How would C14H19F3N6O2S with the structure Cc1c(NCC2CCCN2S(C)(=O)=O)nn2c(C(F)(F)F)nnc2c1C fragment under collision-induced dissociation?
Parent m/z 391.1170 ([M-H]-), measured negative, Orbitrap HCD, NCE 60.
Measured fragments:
215.0542 100 / 188.0433 70 / 313.1387 13 <C13H16F3N6-> / 201.0385 10 / 190.0590 6 /
214.0464 5 / 68.9952 4 <CF3-> / 230.0651 4 / 145.0513 3 <C7H5N4-> / 217.0697 3 /
200.0307 3 / 213.0388 2
